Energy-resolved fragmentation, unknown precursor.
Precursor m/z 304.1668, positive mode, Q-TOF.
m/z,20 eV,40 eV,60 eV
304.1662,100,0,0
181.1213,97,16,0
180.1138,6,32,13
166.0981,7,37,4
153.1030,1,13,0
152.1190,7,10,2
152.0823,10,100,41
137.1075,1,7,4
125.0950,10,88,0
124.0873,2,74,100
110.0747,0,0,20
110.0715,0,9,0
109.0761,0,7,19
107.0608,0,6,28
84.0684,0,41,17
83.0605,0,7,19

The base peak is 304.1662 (C16H22N3O3+) when the collision energy is low and 124.0873 (C6H10N3+) when it is high.
Question: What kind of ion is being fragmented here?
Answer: [M+H]+
Question: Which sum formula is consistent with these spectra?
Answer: C16H21N3O3
Question: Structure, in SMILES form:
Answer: COc1ccc(OC(C)C(=O)Nc2c(C)nn(C)c2C)cc1
